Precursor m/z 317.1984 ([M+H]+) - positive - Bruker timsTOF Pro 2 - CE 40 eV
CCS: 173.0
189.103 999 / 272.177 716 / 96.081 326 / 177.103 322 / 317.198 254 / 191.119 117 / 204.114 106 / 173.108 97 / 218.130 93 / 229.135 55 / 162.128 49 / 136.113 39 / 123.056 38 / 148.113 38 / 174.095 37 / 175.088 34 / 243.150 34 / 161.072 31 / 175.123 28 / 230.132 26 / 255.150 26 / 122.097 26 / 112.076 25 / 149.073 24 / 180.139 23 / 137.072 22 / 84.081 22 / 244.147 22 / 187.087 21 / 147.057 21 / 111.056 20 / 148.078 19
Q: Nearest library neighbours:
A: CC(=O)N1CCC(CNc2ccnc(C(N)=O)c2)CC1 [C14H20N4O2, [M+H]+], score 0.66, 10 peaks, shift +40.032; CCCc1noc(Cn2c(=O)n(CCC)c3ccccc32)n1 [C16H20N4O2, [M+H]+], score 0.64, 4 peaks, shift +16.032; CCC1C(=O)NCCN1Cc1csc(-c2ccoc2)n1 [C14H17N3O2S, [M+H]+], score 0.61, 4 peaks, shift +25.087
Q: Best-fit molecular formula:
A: C17H24N4O2
Q: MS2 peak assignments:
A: 272.177 C16H22N3O+; 218.130 C12H16N3O+; 204.114 C11H14N3O+; 191.119 C11H15N2O+; 189.103 C11H13N2O+; 177.103 C10H13N2O+; 173.108 C11H13N2+; 96.081 C6H10N+
Q: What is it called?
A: 4-{4-[(2-oxopiperidin-1-yl)methyl]piperidin-1-yl}pyridine-2-carboxamide
Q: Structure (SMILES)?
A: NC(=O)c1cc(N2CCC(CN3CCCCC3=O)CC2)ccn1
